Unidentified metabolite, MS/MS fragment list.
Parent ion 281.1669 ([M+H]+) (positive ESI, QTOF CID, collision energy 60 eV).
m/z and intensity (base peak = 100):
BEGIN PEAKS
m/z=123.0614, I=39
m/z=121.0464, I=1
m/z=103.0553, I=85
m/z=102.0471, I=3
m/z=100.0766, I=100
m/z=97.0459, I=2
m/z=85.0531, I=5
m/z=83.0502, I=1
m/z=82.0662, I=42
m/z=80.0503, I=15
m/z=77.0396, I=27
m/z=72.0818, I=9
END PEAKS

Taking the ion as [M+H]+, the neutral mass is 281.1669 - 1.0073 = 280.1596 Da.
How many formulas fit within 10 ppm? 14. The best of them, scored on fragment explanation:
C12H22F2N2O3 -0.8 ppm, 100%
C15H21FN2O2 +3.3 ppm, 100%
C8H18F2N8O +8.8 ppm, 100%
Fragments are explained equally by C15H21FN2O2 and C12H22F2N2O3; identified formula C15H21FN2O2 (+3.3 ppm, RDBE 6).
Explaining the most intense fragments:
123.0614 C8H8F+, loss of C7H14N2O2
100.0766 C5H10NO+, loss of C10H12FNO
85.0531 C4H7NO+, loss of C11H15FNO
82.0662 C5H8N+, loss of C10H14FNO2
72.0818 C4H10N+, loss of C11H12FNO2
The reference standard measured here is (2R,3S)-N-[2-(4-fluorophenyl)ethyl]-N,2-dimethylmorpholine-3-carboxamide, C15H21FN2O2, CC1OCCNC1C(=O)N(C)CCc1ccc(F)cc1.
Configuration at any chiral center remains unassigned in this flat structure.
